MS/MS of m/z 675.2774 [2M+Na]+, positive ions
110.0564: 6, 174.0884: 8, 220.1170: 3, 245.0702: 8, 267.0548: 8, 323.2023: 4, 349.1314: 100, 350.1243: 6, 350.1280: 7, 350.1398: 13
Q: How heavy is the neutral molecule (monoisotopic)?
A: 326.1431
Q: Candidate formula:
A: C19H19FN2O2
Q: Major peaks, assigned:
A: 245.0702 C11H11FN2NaO2+
Q: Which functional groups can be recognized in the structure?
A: amide; benzene ring; aryl fluoride
Q: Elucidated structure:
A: NC(=O)c1cc(NC(=O)C2(Cc3ccccc3)CCC2)ccc1F
Q: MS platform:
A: Bruker timsTOF Pro 2
Q: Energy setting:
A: 60 eV
Q: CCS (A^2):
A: 247.7
